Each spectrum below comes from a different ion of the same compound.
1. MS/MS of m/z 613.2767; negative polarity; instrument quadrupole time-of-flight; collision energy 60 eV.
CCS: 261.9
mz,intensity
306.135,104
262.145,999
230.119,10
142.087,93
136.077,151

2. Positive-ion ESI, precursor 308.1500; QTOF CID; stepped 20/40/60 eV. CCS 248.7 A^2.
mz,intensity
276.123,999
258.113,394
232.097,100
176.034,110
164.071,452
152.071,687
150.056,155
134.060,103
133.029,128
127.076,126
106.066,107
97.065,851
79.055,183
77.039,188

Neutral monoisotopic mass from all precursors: 307.1420 from 613.2767 as [2M-H]-; 307.1427 from 308.1500 as [M+H]+.
Formula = C16H21NO5
Fragments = from the [M+H]+ precursor, 276.123 C15H18NO4+, 258.113 C15H16NO3+, 164.071 C9H10NO2+, 152.071 C8H10NO2+, 97.065 C6H9O+
Smiles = COCc1cc(NC(=O)C2CCOC(C)C2)cc(C(=O)O)c1
